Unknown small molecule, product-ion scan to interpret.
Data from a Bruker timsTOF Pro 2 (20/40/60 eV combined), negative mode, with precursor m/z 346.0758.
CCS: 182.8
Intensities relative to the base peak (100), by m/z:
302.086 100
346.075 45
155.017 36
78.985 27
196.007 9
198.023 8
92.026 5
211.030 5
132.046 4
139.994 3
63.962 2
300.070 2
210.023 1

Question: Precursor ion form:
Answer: [M-H]-
Question: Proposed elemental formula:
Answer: C17H17NO5S
Question: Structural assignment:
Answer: CS(=O)(=O)c1cccc(C(=O)NC(Cc2ccccc2)C(=O)O)c1
